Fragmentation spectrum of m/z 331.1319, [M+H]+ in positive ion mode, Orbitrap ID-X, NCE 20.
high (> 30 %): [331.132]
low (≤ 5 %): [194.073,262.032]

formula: C17H19ClN4O
smiles: CC1(C)CN(C(=O)C2CCc3nncn3C2)c2cccc(Cl)c21
